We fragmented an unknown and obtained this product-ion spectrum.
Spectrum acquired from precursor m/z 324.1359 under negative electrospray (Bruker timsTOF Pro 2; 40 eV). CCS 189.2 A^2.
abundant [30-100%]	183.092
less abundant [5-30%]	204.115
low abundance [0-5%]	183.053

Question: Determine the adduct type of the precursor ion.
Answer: [M-H]-
Question: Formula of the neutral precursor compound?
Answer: C18H19N3O3
Question: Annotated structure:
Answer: O=C(O)C1CCCN1C(=O)c1nn(-c2ccccc2)c2c1CCC2
